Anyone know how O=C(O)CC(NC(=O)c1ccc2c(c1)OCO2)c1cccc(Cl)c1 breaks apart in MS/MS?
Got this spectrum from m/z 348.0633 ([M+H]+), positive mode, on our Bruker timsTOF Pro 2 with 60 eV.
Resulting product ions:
STRONG (> 30 %): m/z 121.0293 [C7H5O2+],149.0243 [C8H5O3+]
MEDIUM (5–30 %): m/z 77.0393 [C6H5+]
WEAK (≤ 5 %): m/z 93.0347 [C6H5O+],102.0470 [C8H6+],113.0162 [C6H6Cl+],137.0161 [C8H6Cl+]
